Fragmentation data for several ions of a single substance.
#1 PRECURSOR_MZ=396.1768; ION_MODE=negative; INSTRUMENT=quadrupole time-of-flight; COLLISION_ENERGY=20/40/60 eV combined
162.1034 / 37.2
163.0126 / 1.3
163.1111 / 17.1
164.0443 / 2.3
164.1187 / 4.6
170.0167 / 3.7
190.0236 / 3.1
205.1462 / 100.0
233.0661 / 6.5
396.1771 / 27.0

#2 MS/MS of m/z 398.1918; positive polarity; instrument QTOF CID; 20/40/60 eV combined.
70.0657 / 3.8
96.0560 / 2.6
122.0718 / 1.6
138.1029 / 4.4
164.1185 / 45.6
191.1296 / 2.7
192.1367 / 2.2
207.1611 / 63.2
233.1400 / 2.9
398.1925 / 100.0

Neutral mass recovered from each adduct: 397.1841 from 396.1768 as [M-H]-, 397.1845 from 398.1918 as [M+H]+.
Formula: C17H22F3N7O
Fragments: from the [M-H]- precursor, 233.0661 C8H8F3N4O-; 205.1462 C11H17N4-; 170.0167 C6H2F2N3O-; 164.1187 C9H14N3-; 162.1034 C9H12N3-
Smiles: CC1c2nnc(C3CCCC3)n2CCN1C(=O)Nc1cnn(CC(F)(F)F)c1
